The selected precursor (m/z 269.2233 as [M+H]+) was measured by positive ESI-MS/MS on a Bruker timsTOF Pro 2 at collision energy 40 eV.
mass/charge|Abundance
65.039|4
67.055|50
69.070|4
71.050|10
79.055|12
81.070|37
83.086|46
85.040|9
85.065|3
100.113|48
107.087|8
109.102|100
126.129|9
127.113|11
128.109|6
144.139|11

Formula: C15H28N2O2
Smiles: CCC1(CNC(=O)NCC2CCOC2C(C)C)CC1
